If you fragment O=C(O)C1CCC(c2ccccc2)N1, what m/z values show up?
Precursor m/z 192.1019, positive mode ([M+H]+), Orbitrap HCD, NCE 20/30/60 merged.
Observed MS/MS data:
mz_array = [91.054,128.062,129.070,145.065,146.096,157.065,175.076,192.102]
intensity_array = [20,78,100,14,99,29,13,51]
assignment = ["C7H7+","C10H8+","C10H9+","C10H9O+","C10H12N+","C11H9O+","C11H11O2+","C11H14NO2+"]
